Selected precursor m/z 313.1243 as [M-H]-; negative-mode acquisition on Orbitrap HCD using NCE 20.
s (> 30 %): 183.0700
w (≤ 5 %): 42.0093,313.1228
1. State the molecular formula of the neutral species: C15H18N6S
2. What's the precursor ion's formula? C15H17N6S-
3. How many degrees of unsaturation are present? 10
4. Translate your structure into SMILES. c1ccc2[nH]c(CSc3nnnn3C3CCCCC3)nc2c1
